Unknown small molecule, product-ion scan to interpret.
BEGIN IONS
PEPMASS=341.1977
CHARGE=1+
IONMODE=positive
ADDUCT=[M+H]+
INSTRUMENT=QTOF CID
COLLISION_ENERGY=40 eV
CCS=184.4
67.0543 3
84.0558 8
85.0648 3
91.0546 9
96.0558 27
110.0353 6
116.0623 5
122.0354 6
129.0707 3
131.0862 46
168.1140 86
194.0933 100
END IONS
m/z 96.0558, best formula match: C4H6N3+
Any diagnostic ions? 91.0546 = benzyl/tropylium
Provide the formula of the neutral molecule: C19H24N4O2
Write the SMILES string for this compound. C(=O)(NCc1ccc(C2CC2)cc1)Nc1ccnn1CC1CCOC1
